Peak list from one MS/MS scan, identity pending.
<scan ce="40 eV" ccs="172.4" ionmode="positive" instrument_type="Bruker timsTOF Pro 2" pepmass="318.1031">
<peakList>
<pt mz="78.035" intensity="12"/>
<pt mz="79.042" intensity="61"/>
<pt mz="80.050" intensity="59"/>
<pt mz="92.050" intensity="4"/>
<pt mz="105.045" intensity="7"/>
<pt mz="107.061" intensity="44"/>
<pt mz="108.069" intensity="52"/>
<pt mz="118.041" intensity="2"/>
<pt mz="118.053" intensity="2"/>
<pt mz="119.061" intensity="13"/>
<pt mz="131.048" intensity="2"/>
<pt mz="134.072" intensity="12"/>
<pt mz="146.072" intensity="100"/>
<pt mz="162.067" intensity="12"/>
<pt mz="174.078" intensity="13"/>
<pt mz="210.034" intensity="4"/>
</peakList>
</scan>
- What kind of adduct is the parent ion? [M+H]+
- Computed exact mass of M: 317.0946
- Molecular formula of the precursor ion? C14H16N5O2S+
- Which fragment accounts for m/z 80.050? C5H6N+
- Anyone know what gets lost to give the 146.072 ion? C6H8N2O2S
- State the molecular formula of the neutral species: C14H15N5O2S
- Which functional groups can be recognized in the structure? aniline nitrogen; sulfonamide; pyridine; pyrazole
- Which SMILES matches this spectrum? Cc1nn(C)c2ncc(S(=O)(=O)N(C)c3ccccn3)cc12
